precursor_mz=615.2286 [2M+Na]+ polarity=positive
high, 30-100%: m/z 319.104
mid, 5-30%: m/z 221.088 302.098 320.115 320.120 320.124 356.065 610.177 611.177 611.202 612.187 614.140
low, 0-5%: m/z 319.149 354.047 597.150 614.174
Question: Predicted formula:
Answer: C14H20N2O3S
Question: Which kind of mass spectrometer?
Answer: Bruker timsTOF Pro 2
Question: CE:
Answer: 20 eV
Question: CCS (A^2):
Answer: 228.1
